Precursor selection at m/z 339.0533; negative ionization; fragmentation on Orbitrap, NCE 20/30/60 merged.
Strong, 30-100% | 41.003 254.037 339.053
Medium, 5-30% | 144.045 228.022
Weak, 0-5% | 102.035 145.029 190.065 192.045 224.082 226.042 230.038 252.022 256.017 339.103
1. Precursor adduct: [M-H]-
2. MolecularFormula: C18H13ClN2O3
3. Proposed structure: c1(Cl)ccc(NC(=O)c2cc(C)no2)c(C(=O)c2ccccc2)c1
